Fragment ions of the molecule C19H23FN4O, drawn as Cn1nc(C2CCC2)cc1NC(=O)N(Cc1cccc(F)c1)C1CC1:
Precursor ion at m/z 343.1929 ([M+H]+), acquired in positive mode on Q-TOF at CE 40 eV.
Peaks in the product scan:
(150.0672, 1.00)[C7H8N3O+] (178.0984, 0.71)[C9H12N3O+] (109.0458, 0.09)[C7H6F+]
CCS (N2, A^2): 189.3
